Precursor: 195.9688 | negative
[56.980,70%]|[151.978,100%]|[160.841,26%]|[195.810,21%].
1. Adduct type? [M-H]-
2. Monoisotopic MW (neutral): 196.9758
3. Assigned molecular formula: C5H2F3NO2S
4. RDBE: 4
5. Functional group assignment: carboxylic acid, trifluoromethyl
6. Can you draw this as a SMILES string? O=C(O)c1cc(C(F)(F)F)ns1
7. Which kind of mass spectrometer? Orbitrap ID-X
8. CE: 20% (normalized)
